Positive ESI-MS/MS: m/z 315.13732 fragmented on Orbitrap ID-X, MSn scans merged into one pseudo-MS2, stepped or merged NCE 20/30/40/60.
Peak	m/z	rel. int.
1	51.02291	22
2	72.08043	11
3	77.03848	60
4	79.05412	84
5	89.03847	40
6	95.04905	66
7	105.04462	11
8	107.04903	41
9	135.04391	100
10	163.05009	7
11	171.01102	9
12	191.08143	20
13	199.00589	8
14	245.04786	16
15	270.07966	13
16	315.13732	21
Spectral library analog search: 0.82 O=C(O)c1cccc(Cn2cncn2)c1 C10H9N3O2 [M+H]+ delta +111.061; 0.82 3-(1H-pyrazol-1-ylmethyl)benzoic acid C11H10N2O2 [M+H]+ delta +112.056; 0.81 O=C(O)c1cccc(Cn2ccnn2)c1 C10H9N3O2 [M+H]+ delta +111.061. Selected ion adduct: [M+H]+. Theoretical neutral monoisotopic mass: 314.1300. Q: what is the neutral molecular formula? C14H22N2O4S. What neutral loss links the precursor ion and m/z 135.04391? C6H16N2O2S. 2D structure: CCOC(=O)Cc1cccc(S(=O)(=O)NC(C)CCN)c1.
